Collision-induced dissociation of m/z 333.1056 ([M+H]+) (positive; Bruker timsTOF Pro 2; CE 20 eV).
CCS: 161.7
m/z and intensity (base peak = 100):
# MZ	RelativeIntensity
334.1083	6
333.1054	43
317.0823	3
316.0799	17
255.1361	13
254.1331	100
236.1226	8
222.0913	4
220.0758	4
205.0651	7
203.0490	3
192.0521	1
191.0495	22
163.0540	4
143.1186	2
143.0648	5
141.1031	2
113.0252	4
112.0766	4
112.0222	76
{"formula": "C12H20N4O3S2", "smiles": "Cc1ncsc1CN(C)C(=O)C1CCN(S(N)(=O)=O)CC1", "name": "N-methyl-N-[(4-methyl-1,3-thiazol-5-yl)methyl]-1-sulfamoylpiperidine-4-carboxamide"}
